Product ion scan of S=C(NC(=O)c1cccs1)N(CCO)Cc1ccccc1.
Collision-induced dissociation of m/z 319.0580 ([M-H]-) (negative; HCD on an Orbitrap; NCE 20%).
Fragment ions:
41.9980:125 57.9751:172 82.9955:85 126.0012:293 126.9852:39 190.0197:238 201.0660:31 235.0536:531 260.0740:29 301.0466:76 319.0570:999
